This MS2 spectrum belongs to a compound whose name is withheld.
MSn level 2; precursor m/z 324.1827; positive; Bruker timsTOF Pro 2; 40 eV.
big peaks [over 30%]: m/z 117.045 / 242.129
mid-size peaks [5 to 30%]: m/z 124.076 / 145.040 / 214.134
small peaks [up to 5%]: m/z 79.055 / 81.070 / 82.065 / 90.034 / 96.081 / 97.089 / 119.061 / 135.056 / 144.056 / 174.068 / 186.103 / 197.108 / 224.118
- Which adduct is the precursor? [M+H]+
- exact_mass_neutral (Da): 323.1746
- Annotated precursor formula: C18H22N5O+
- Peak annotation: 242.129 C14H16N3O+, 145.040 C8H5N2O+, 117.045 C7H5N2+
- Identify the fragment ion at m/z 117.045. C7H5N2+
- To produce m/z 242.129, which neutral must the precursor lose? C4H6N2
- Give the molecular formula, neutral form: C18H21N5O
- Unsaturation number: 11
- What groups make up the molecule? amide, nitrile, pyridine, piperidine, pyrazole
- Annotated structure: Cc1cnn(CC2CCCCN2C(=O)c2ccc(C#N)c(C)n2)c1
